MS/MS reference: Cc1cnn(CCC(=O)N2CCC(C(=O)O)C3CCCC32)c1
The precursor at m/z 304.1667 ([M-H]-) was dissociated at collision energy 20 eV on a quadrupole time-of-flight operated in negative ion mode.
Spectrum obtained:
# Big peaks
304.167 168.103
# Mid-size peaks
222.111 81.046
# Small peaks
260.176 223.119
